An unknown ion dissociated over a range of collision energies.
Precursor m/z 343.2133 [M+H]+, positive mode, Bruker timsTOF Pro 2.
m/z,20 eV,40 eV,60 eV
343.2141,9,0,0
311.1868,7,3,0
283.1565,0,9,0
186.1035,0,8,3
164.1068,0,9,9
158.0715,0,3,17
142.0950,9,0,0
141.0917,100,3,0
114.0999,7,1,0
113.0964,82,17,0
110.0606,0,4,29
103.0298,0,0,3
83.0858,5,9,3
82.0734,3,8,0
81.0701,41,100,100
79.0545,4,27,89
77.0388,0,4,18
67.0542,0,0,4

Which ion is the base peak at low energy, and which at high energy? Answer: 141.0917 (C8H13O2+) and 81.0701 (C6H9+), respectively.
Formula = C19H26N4O2
Smiles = COCCC1(C(=O)N2CCC(Nc3ccc(C#N)cn3)CC2)CCC1
Name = 6-({1-[1-(2-methoxyethyl)cyclobutanecarbonyl]piperidin-4-yl}amino)pyridine-3-carbonitrile
